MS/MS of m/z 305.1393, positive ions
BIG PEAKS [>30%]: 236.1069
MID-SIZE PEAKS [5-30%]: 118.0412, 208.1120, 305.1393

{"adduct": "[M+H]+", "neutral_mass": "304.1324", "formula": "C18H16N4O", "fragments": "236.1069 C16H14NO+; 208.1120 C15H14N+; 118.0412 C8H6O+", "rdbe": "13", "groups": "amide; benzene ring", "smiles": "O=C(c1ccc(Cn2cncn2)cc1)N1CCc2ccccc21", "name": "1-{4-[(1H-1,2,4-TRIAZOL-1-YL)METHYL]BENZOYL}-2,3-DIHYDRO-1H-INDOLE", "instrument": "Orbitrap ID-X", "collision_energy": "20% (normalized)"}
